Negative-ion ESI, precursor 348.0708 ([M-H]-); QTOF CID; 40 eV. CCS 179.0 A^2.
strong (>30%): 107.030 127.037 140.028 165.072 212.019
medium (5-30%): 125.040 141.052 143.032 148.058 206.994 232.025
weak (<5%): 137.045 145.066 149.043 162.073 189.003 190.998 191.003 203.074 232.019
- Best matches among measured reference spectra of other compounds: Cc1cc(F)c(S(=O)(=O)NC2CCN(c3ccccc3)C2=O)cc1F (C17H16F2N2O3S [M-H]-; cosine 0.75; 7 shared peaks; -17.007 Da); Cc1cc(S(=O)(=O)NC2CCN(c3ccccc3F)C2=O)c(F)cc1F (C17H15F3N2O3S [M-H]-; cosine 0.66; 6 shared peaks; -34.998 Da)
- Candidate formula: C14H17F2NO5S
- Product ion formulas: 212.019 C9H7FNO2S-, 127.037 C7H5F2-, 107.030 C7H4F-
- The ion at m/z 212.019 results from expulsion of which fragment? C5H9FO3
- SMILES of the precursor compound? Cc1cc(F)c(S(=O)(=O)N2CC(C)(C)OCC2C(=O)O)cc1F
